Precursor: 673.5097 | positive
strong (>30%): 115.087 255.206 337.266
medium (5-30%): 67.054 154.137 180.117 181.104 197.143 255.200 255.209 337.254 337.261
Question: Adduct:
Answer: [2M+H]+
Question: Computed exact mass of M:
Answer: 336.2525
Question: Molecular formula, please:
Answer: C18H32N4O2
Question: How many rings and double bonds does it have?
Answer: 5
Question: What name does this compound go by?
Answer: 1-(2-cyclohexyl-1-hydroxypropan-2-yl)-3-[2-methyl-3-(2-methyl-1H-imidazol-1-yl)propyl]urea
Question: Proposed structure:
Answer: Cc1nccn1CC(C)CNC(=O)NC(C)(CO)C1CCCCC1
Question: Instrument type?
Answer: Bruker timsTOF Pro 2
Question: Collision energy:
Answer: 60 eV
Question: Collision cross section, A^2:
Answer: 261.9
